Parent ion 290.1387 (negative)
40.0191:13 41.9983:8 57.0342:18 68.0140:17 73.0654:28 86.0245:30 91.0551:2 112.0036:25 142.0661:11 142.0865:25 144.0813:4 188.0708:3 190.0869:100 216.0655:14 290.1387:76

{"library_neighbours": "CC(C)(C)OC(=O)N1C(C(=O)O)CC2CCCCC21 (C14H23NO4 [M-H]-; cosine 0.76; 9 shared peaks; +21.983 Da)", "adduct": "[M-H]-", "formula": "C16H21NO4", "fragments": "216.0655 C12H10NO3-; 190.0869 C11H12NO2-; 142.0865 C7H12NO2-; 112.0036 C4H2NO3-; 86.0245 C3H4NO2-; 73.0654 C4H9O-; 68.0140 C3H2NO-; 57.0342 C3H5O-", "diagnostic_ions": "41.9983 = cyanate", "smiles": "C1(c2ccccc2)CC(C(=O)O)N(C(=O)OC(C)(C)C)C1", "instrument": "Orbitrap ID-X, MSn scans merged into one pseudo-MS2", "collision_energy": "NCE 20/30/40/60 merged"}
